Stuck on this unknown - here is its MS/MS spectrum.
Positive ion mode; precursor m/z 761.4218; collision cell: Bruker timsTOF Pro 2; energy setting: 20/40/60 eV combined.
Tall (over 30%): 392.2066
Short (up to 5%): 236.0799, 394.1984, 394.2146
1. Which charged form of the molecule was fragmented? [2M+Na]+
2. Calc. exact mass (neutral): 369.2165
3. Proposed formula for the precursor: C40H54N10NaO4+
4. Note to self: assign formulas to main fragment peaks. 392.2066 C20H27N5NaO2+
5. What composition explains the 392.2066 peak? C20H27N5NaO2+
6. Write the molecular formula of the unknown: C20H27N5O2
7. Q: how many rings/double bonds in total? 10
8. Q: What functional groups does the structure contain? tertiary amine, urea, benzene ring, morpholine, pyrrolidine, pyrazole
9. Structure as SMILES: O=C(NCc1cnn(Cc2ccccc2)c1)N1CCC(N2CCOCC2)C1
